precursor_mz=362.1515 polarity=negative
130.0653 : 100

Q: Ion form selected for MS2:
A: [M-H]-
Q: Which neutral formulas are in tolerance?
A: C13H23ClFN7O2 (+0.5 ppm), C21H21N3O3 (+1.3 ppm), C11H28ClFN5O3P (-4.0 ppm), C15H29ClF3NOS (-6.3 ppm), C13H28F2NO6P (-9.5 ppm); 71 CHNOPSFCl formulas within 10 ppm
Q: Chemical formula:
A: C21H21N3O3
Q: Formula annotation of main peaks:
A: 130.0653 C9H8N-
Q: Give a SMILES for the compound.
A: Cc1ccc2[nH]c(C(=O)NC(C)c3cccc(N4CCOC4=O)c3)cc2c1
Q: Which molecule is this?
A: 5-methyl-N-{1-[3-(2-oxo-1,3-oxazolidin-3-yl)phenyl]ethyl}-1H-indole-2-carboxamide
Q: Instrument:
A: Bruker timsTOF Pro 2
Q: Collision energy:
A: 40 eV
Q: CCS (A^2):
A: 202.9
